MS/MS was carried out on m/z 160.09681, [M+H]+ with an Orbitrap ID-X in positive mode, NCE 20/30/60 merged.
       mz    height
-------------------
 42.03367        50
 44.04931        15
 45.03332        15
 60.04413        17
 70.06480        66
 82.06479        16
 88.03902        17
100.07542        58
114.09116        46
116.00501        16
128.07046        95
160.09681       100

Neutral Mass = 159.0895
Precursor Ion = C7H14NO3+
Fragments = 128.07046 C6H10NO2+, 114.09116 C6H12NO+, 100.07542 C5H10NO+, 70.06480 C4H8N+, 42.03367 C2H4N+
Neutral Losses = CH4O (methanol) to 128.07046, CH2O2 (formic acid (or H2O + CO)) to 114.09116, C2H4O2 (acetic acid) to 100.07542
Formula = C7H13NO3
Smiles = COC1(C)CN(CC(=O)O)C1
Name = 2-(3-Methoxy-3-methylazetidin-1-yl)acetic acid
